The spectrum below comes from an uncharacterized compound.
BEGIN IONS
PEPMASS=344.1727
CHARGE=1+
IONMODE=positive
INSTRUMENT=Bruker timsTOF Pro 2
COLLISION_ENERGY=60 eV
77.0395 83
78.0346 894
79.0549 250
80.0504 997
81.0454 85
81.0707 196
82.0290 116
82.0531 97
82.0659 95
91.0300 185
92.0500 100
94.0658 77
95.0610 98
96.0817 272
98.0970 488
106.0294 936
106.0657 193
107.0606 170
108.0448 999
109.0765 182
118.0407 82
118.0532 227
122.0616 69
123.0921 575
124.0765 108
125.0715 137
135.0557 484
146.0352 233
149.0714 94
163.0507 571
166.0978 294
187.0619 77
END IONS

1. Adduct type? [M+H]+
2. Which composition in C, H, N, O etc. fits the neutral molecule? C17H21N5O3
3. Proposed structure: CNC(=O)c1ccc(C(=O)N2CCCCCC2c2noc(C)n2)cn1
